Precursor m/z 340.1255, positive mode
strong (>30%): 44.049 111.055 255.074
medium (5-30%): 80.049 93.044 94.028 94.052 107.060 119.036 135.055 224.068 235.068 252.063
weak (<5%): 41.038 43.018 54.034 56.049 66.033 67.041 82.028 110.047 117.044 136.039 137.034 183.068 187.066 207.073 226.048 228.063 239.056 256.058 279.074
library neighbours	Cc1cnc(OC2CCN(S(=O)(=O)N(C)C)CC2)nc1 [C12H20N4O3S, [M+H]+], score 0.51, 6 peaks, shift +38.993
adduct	[M+H]+
formula	C16H16F3N3O2
fragments	255.074 C12H10F3N2O+, 135.055 C7H7N2O+, 111.055 C5H7N2O+, 107.060 C6H7N2+, 94.052 C5H6N2+, 93.044 C5H5N2+, 80.049 C5H6N+, 44.049 C2H6N+
groups	amide; primary amine; benzene ring; pyridine; trifluoromethyl
smiles	CC(N)CC(=O)Nc1ccc(Oc2ccc(C(F)(F)F)cc2)nc1
instrument	Orbitrap ID-X
collision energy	60% (normalized)
